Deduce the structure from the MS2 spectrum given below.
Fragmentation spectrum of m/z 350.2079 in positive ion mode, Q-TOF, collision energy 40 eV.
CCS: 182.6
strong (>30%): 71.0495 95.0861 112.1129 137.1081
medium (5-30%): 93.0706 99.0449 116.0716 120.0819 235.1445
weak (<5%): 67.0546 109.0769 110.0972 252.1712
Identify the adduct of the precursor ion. [M+H]+. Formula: C18H27N3O4. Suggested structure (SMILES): O=C(NC1(c2noc(C3CCOC3)n2)CCCCCC1)C1CCCO1.
